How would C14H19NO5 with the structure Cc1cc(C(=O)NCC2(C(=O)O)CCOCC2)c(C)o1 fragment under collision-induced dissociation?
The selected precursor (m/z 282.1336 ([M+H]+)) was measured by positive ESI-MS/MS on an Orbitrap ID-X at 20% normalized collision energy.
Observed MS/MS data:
97.0646 3 C6H9O+
123.0439 100 C7H7O2+
142.0861 9 C7H12NO2+
236.1282 11 C13H18NO3+
264.1230 27 C14H18NO4+
